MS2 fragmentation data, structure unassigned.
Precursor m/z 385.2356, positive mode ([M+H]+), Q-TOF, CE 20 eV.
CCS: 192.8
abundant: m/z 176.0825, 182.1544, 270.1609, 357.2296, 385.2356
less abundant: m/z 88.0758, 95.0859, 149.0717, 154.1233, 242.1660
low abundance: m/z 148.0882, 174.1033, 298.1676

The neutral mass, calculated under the [M+H]+ assumption, is 385.2356 - 1.0073 = 384.2283 Da.
My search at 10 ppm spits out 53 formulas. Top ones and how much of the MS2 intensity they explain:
C17H29FN6O3 -0.5 ppm, 100%
C18H33N4O3P -1.8 ppm, 99%
C11H30FN10O2P +2.2 ppm, 100%
C20H28N6O2 +2.5 ppm, 100%
Candidate C20H28N6O2 preferred (+2.5 ppm, RDBE 10); candidates such as C17H29FN6O3 achieve the same coverage only with more heteroatom kinds.
Annotated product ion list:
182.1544 C11H20NO+, loss of C9H9N5O
154.1233 C9H16NO+, loss of C11H13N5O
149.0717 C8H9N2O+, loss of C12H20N4O
95.0859 C7H11+, loss of C13H18N6O2
88.0758 C4H10NO+, loss of C16H19N5O
Interpreted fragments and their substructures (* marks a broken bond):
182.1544 *C(C)C1(N2CCOCC2)CCCC1
154.1233 *C1(N2CCOCC2)CCCC1
95.0859 *C(C)C1(*)CCCC1
88.0758 *N1CCOCC1
The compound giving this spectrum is N-{1-[1-(morpholin-4-yl)cyclopentyl]ethyl}-2-(5-phenyl-2H-1,2,3,4-tetrazol-2-yl)acetamide, C20H28N6O2, SMILES C(C(=O)NC(C)C1(N2CCOCC2)CCCC1)n1nnc(-c2ccccc2)n1.
